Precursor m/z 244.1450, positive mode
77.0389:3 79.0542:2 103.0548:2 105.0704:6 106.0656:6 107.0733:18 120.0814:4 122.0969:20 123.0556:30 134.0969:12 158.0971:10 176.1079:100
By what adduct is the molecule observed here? [M+H]+
Theoretical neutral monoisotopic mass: 243.1372
Anyone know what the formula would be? C14H17N3O
Determine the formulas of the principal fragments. 176.1079 C11H14NO+, 123.0556 C6H7N2O+, 122.0969 C8H12N+
Canonical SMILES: Cc1ccc(NC(=O)CCn2cccn2)cc1C
Instrument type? Bruker timsTOF Pro 2
Energy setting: 20/40/60 eV combined
Collision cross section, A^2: 159.8
